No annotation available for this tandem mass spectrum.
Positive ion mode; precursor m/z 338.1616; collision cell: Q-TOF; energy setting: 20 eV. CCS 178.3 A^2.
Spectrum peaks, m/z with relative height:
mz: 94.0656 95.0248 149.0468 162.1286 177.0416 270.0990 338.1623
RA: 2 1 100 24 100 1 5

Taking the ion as [M+H]+, the neutral mass is 338.1616 - 1.0073 = 337.1543 Da.
Even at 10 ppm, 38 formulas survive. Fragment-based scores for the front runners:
C18H19N5O2 +1.3 ppm, 100%
C13H20ClN9 +3.9 ppm, 100%
C17H23NO6 +5.3 ppm, 100%
Peak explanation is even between C18H19N5O2 and C13H20ClN9. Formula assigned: C18H19N5O2 (+1.3 ppm, RDBE 12).
Product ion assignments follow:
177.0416 C7H5N4O2+, loss of C11H15N
162.1286 C11H16N+, loss of C7H4N4O2
149.0468 C6H5N4O+, loss of C12H15NO
Structural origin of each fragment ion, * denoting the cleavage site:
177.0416 *C(=O)Cn1ncn2nccc2c1=O
162.1286 *N(c1ccccc1)C1CCCC1
149.0468 *Cn1ncn2nccc2c1=O
Candidate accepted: O=C(Cn1ncn2nccc2c1=O)N(c1ccccc1)C1CCCC1, C18H19N5O2.
